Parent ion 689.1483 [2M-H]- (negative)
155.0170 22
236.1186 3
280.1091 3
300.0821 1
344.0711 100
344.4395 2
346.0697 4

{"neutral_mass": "345.0783", "formula": "C16H15N3O4S", "smiles": "Cc1cc(S(=O)(=O)Nc2ccc3c(C)n[nH]c3c2)ccc1C(=O)O", "instrument": "Bruker timsTOF Pro 2", "collision_energy": "40 eV", "ccs": "260.0"}
